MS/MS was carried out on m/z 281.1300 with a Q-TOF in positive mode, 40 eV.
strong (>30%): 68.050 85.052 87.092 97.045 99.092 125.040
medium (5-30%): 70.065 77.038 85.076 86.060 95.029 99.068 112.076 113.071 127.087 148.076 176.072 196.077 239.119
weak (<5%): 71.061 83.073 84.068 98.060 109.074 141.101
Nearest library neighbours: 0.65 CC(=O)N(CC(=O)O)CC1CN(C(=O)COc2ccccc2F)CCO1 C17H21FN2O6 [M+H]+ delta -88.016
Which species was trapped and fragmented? [M+H]+
What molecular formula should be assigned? C14H17FN2O3
Fragment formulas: 125.040 C7H6FO+; 97.045 C6H6F+; 87.092 C4H11N2+; 85.052 C4H7NO+; 68.050 C4H6N+
Mass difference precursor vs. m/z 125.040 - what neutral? C7H12N2O2
Are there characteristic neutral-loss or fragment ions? 77.038 = phenyl
Structure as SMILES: CC(=O)N1CCN(C(=O)COc2ccccc2F)CC1
Give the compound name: 1-(4-acetylpiperazin-1-yl)-2-(2-fluorophenoxy)ethan-1-one
